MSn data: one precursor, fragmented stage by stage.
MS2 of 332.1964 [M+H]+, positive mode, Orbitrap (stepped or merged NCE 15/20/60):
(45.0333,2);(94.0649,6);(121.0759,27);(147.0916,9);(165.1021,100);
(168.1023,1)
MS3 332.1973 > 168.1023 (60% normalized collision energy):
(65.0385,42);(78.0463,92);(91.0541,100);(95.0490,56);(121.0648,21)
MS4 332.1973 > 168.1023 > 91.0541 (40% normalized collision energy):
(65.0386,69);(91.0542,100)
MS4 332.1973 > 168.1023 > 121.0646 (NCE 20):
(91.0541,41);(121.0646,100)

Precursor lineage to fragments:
C18H26N3O3+ -(C9H12N2O)-> C9H14NO2+ -(C2H7NO2)-> C7H7+
C18H26N3O3+ -(C9H12N2O)-> C9H14NO2+ -(CH5NO)-> C8H9O+
FORMULA	C18H25N3O3
SMILES	COc1ccc(OC)c(CNC2CCCc3c2cnn3CCO)c1
